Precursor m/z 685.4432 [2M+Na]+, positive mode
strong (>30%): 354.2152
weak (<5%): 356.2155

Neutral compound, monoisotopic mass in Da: 331.2260
What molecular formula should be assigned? C19H29N3O2
Which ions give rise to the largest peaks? 354.2152 C19H29N3NaO2+
MS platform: Bruker timsTOF Pro 2
CE: 40 eV
CCS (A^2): 257.6
